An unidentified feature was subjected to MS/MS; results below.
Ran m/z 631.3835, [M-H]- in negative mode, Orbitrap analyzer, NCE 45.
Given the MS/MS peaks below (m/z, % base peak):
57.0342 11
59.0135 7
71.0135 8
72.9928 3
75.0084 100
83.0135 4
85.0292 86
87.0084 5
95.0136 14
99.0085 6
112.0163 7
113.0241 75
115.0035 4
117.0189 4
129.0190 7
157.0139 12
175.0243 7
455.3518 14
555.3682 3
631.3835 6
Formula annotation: C36H56O9
Library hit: Calenduloside E
Elucidated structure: CC1(C)CCC2(C(=O)O)CCC3(C)C(=CCC4C5(C)CCC(OC6OC(C(=O)O)C(O)C(O)C6O)C(C)(C)C5CCC43C)C2C1
